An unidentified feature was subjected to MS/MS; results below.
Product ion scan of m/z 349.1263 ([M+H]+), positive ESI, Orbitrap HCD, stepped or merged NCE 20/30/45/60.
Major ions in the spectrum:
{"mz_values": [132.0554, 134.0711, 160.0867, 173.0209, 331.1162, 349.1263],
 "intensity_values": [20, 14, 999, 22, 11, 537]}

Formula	C17H15F3N4O
Smiles	Cn1c(CCNC(=O)c2ccc(C(F)(F)F)cc2)nc2cccnc21
Name	N-(2-{3-METHYL-3H-IMIDAZO[4,5-B]PYRIDIN-2-YL}ETHYL)-4-(TRIFLUOROMETHYL)BENZAMIDE
